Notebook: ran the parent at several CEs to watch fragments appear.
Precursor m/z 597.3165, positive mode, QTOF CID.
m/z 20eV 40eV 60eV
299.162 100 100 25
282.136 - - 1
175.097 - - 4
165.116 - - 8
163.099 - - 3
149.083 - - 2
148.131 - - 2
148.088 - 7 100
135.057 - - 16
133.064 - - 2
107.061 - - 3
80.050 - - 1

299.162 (C15H19N6O+) is most intense at low collision energy but is overtaken by 148.088 (C8H10N3+) at high collision energy.
1. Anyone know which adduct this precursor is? [2M+H]+
2. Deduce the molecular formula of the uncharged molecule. C15H18N6O
3. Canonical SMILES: c1cc(N)nnc1C1CCCN1C(=O)c1cnc(C)nc1C
